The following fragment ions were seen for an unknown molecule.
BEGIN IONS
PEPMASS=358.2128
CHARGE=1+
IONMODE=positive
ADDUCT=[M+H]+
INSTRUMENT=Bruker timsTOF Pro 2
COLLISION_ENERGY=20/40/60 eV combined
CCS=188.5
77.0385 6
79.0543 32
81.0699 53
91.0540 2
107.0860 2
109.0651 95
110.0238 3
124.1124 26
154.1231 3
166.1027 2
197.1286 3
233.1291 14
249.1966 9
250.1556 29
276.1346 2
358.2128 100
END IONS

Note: [M+H]+ assumed; M = 358.2128 - 1.0073 = 357.2055 Da.
Of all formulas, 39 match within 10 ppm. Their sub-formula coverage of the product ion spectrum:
C20H27N3O3 +0.8 ppm, 99%
C15H28ClN7O +3.2 ppm, 97%
C14H28N7O2P +3.7 ppm, 99%
C13H24FN9O2 +5.1 ppm, 99%
Equal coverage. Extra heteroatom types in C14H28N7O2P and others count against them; C20H27N3O3 stands (+0.8 ppm, RDBE 9).
Given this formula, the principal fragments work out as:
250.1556 C13H20N3O2+, loss of C7H8O
249.1966 C15H25N2O+, loss of C5H3NO2
233.1291 C13H17N2O2+, loss of C7H11NO
197.1286 C10H17N2O2+, loss of C10H11NO
124.1124 C8H14N+, loss of C12H14N2O3
109.0651 C7H9O+, loss of C13H19N3O2
81.0699 C6H9+, loss of C14H19N3O3
79.0543 C6H7+, loss of C14H21N3O3
77.0385 C6H5+, loss of C14H23N3O3
Hence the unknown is c1cc(CC(=O)N2CC(NC(=O)C3C4CCCC43)CC3(CCC3)C2)no1, corresponding to C20H27N3O3.
